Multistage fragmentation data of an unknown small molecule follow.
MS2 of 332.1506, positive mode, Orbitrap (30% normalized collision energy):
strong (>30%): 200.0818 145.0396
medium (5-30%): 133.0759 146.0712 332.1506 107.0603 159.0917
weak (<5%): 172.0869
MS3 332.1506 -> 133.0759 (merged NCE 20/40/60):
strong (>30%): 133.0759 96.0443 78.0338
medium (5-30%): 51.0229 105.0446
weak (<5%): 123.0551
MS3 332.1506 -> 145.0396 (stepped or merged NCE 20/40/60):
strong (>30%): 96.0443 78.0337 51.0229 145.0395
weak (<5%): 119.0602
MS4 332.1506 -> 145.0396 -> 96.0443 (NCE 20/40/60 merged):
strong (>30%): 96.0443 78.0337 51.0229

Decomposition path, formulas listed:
C19H18N5O+ -(C11H9N3O)-> C8H9N2+
C19H18N5O+ -(C11H13N3)-> C8H5N2O+
1. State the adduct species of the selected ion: [M+H]+
2. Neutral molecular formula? C19H17N5O
3. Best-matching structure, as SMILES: Cc1nc2ccccc2n1C1CN(c2cc(=O)n3ccccc3n2)C1
